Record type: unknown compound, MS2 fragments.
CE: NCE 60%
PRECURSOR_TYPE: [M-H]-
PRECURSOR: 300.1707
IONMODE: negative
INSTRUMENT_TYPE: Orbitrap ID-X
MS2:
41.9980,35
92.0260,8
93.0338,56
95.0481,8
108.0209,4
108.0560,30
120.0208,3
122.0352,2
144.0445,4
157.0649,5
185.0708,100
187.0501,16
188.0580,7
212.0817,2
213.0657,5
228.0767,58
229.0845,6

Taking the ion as [M-H]-, the neutral mass is 300.1707 + 1.0073 = 301.1780 Da.
Even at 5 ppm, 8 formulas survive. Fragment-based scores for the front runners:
C12H24ClN7 -0.6 ppm, 12%
C10H20FN9O +1.6 ppm, 71%
C17H23N3O2 -3.5 ppm, 100%
C8H25FN7O2P -3.9 ppm, 69%
C9H25ClFN7O -4.4 ppm, 58%
Most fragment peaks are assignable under C17H23N3O2, so it is kept (-3.5 ppm, RDBE 8).
Main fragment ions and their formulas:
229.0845 C12H11N3O2-, loss of C5H11
228.0767 C12H10N3O2-, loss of C5H12
213.0657 C12H9N2O2-, loss of C5H13N
185.0708 C11H9N2O-, loss of C6H13NO
157.0649 C11H9O-, loss of C6H13N3O
108.0560 C5H6N3-, loss of C12H16O2
95.0481 C4H5N3-, loss of C13H17O2
93.0338 C6H5O-, loss of C11H17N3O
41.9980 CNO-, loss of C16H22N2O; cyanate
Substructures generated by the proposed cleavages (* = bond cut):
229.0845 *Oc1ccc(C(=O)Nc2cc(C)nn2C)cc1
228.0767 *Oc1ccc(C(=O)Nc2cc(C)nn2C)cc1
108.0560 *Nc1cc(C)nn1C
93.0338 *Oc1ccc(*)cc1
Match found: C17H23N3O2 / CCCCCOc1ccc(C(=O)Nc2cc(C)nn2C)cc1
